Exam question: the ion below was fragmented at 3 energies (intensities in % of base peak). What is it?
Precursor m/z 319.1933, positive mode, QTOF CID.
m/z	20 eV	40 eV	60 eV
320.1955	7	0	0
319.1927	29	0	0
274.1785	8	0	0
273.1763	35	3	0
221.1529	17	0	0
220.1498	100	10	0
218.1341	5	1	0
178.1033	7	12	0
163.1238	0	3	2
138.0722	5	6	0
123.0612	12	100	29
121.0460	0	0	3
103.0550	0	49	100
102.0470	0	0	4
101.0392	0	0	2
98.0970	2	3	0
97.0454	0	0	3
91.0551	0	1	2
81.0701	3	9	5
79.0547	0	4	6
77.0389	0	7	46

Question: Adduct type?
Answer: [M+H]+
Question: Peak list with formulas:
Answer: 220.1498 C14H19FN+; 178.1033 C11H13FN+; 123.0612 C8H8F+; 77.0389 C6H5+
Question: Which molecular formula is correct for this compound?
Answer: C17H23FN4O
Question: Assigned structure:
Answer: OCc1cn(C2CCCCC2NCCc2ccccc2F)nn1
Question: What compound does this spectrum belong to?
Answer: {1-[(1R,2S)-2-{[2-(2-fluorophenyl)ethyl]amino}cyclohexyl]-1H-1,2,3-triazol-4-yl}methanol
